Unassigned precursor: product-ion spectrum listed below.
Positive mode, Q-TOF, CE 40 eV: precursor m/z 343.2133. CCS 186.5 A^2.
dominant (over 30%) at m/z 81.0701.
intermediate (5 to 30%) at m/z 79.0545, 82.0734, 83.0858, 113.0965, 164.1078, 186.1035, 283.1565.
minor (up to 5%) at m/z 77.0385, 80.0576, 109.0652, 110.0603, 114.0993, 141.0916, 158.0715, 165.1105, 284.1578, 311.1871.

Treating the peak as [M+H]+ leaves a neutral of 343.2133 - 1.0073 = 342.2060 Da.
10 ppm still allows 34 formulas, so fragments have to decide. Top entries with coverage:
C19H26N4O2 +1.3 ppm, 93%
C17H31N2O3P -3.5 ppm, 93%
C18H31ClN2O2 -4.0 ppm, 93%
Coverage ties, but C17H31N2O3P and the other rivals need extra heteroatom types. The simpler C19H26N4O2 is right (+1.3 ppm; RDBE 9).
Fragment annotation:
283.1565 C16H19N4O+, loss of C3H8O
113.0965 C7H13O+, loss of C12H14N4O
83.0858 C6H11+, loss of C13H16N4O2
81.0701 C6H9+, loss of C13H18N4O2
79.0545 C6H7+, loss of C13H20N4O2
Candidate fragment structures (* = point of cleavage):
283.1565 *C1(C(=O)N2CCC(Nc3ccc(C#N)cn3)CC2)CCC1
113.0965 *C1(CCOC)CCC1
83.0858 *CCC1(*)CCC1
81.0701 *CCC1(*)CCC1
Output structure COCCC1(C(=O)N2CCC(Nc3ccc(C#N)cn3)CC2)CCC1, formula C19H26N4O2.
